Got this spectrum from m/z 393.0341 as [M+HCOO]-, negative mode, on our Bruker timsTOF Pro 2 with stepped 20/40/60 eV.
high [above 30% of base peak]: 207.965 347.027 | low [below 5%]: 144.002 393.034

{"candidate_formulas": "C13H14ClFN2O4S (+3.5 ppm), C15H5FN8S (+4.9 ppm), C12H3F3N8O2 (+8.0 ppm); 138 CHNOPSFCl formulas within 10 ppm", "formula": "C13H14ClFN2O4S", "fragments": "347.027 C13H13ClFN2O4S-, 207.965 C6H4ClFNO2S-", "smiles": "O=C1NCC(O)CC12CN(S(=O)(=O)c1ccc(F)c(Cl)c1)C2"}
